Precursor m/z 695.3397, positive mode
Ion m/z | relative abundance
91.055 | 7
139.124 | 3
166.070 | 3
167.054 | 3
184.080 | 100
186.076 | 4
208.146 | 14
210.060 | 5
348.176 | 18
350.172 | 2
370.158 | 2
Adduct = [2M+H]+
Neutral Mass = 347.1667
Formula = C18H25N3O2S
Fragments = 210.060 C10H12NO2S+; 208.146 C11H18N3O+; 184.080 C9H14NOS+; 167.054 C9H11OS+; 91.055 C7H7+
Diagnostic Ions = 91.055 = benzyl/tropylium
Groups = nitrile, urea, benzene ring
Smiles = N#CC1CCC(CNC(=O)NCCS(=O)Cc2ccccc2)CC1
Name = 1-[(4-cyanocyclohexyl)methyl]-3-(2-phenylmethanesulfinylethyl)urea
Instrument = Bruker timsTOF Pro 2
Collision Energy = 40 eV
Ccs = 255.4
